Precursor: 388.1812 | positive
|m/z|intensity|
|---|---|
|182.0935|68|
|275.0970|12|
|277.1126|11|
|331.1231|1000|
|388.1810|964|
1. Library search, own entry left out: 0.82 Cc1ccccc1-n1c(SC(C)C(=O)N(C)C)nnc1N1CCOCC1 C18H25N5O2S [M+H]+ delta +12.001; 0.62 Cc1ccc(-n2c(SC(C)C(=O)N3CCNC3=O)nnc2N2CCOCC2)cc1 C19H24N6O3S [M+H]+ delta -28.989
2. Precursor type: [M+H]+
3. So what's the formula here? C19H25N5O2S
4. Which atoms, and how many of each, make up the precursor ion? C19H26N5O2S+
5. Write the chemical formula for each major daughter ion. 331.1231 C16H19N4O2S+
6. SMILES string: Cc1ccccc1-n1c(SC(C)C(=O)NC2CC2)nnc1N1CCOCC1
7. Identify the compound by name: N-cyclopropyl-2-{[4-(2-methylphenyl)-5-(morpholin-4-yl)-4H-1,2,4-triazol-3-yl]sulfanyl}propanamide
8. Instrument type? Bruker timsTOF Pro 2
9. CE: 20 eV
10. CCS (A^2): 197.0
